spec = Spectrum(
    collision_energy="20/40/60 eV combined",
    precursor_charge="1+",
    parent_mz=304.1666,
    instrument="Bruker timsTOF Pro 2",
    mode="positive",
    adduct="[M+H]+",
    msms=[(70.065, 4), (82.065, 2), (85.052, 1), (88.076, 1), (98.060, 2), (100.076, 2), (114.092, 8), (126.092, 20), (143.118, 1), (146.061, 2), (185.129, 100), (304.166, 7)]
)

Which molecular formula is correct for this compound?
C16H21N3O3
Report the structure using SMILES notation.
CC(=O)NCC1CN(C(C)c2nc3ccccc3o2)CCO1
Which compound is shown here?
N-({4-[1-(1,3-benzoxazol-2-yl)ethyl]morpholin-2-yl}methyl)acetamide
